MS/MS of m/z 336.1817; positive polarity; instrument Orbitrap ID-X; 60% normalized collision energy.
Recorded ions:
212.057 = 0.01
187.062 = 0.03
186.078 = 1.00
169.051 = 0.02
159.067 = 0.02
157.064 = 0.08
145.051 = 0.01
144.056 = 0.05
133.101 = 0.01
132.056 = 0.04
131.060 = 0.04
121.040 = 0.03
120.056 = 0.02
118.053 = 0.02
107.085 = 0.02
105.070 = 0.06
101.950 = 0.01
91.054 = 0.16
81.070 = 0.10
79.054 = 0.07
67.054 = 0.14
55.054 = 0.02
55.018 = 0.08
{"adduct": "[M+H]+", "fragments": "186.078 C9H8N5+, 81.070 C6H9+, 67.054 C5H7+", "formula": "C19H21N5O", "smiles": "c1(C2CC2C2CCCCC2)nc(-c2cccnc2-n2cccn2)no1"}
